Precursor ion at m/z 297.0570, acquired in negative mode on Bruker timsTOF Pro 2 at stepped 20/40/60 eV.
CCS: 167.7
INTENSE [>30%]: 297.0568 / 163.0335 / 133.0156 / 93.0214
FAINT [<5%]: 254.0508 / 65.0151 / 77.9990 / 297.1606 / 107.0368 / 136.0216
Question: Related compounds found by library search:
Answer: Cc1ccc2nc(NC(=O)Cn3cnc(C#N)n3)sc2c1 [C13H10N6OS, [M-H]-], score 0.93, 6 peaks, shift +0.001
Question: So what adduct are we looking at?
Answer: [M-H]-
Question: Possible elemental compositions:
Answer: C14H16Cl2N2O (+1.0 ppm), C13H10N6OS (+2.0 ppm), C9H16Cl2F4N2 (+5.4 ppm); 60 CHNOPSFCl formulas within 10 ppm
Question: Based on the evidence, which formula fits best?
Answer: C13H10N6OS
Question: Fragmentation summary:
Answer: 163.0335 C8H7N2S-, 133.0156 C5HN4O-, 93.0214 C3HN4-
Question: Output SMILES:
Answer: n1cn(CC(=O)Nc2nc3c(C)cccc3s2)nc1C#N
